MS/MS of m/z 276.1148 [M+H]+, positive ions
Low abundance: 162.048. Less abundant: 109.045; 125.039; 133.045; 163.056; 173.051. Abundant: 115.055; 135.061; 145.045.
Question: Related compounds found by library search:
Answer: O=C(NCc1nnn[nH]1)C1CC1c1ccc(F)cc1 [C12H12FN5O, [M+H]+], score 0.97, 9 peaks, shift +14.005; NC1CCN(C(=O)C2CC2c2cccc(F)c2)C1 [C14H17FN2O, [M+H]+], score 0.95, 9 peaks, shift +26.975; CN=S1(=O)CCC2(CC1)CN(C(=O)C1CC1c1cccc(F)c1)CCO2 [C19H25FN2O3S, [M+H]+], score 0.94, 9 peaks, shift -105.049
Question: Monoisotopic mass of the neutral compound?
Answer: 275.1070
Question: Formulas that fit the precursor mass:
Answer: C7H14FN9S (-0.6 ppm), C14H14FN3O2 (+1.9 ppm), C11H15F2N3O3 (-2.3 ppm), C9H15ClFN7 (+5.0 ppm), C9H20F2NO4P (-8.3 ppm); 23 CHNOPSFCl formulas within 10 ppm
Question: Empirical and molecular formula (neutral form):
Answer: C14H14FN3O2
Question: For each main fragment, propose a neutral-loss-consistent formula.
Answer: 145.045 C10H6F+, 135.061 C9H8F+, 115.055 C9H7+
Question: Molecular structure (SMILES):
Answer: Cc1noc(CNC(=O)C2CC2c2cccc(F)c2)n1
Question: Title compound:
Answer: 2-(3-fluorophenyl)-N-[(3-methyl-1,2,4-oxadiazol-5-yl)methyl]cyclopropane-1-carboxamide
Question: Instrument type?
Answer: Bruker timsTOF Pro 2
Question: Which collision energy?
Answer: 40 eV
Question: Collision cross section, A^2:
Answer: 168.8
